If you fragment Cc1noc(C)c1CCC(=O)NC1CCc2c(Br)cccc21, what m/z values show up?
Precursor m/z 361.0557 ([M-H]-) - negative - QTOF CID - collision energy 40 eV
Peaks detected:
Ion m/z, Relative intensity, Ion
78.920, 999, Br-
83.051, 43, C5H7O-
96.045, 35, C5H6NO-
106.066, 126, C7H8N-
108.045, 70, C6H6NO-
109.029, 48, 
124.077, 208, C7H10NO-
125.071, 39, C6H9N2O-
149.072, 32, C8H9N2O-
167.081, 119, C8H11N2O2-
167.086, 44, 
172.076, 55, C11H10NO-
192.966, 536, C9H6Br-
